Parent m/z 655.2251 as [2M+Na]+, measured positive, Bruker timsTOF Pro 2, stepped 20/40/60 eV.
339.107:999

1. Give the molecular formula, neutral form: C15H16N4O4
2. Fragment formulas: 339.107 C15H16N4NaO4+
